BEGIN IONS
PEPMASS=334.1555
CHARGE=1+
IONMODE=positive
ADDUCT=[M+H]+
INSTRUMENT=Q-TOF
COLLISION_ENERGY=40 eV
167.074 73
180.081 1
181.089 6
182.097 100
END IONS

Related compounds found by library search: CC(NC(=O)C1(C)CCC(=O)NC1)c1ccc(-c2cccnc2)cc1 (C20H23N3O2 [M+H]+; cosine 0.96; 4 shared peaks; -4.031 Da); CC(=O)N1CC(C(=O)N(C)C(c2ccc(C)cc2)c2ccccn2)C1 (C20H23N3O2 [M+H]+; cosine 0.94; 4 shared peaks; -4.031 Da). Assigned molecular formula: C20H19N3O2. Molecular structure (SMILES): Cc1cccc(C(NC(=O)c2cc(C3CC3)on2)c2ccccn2)c1.
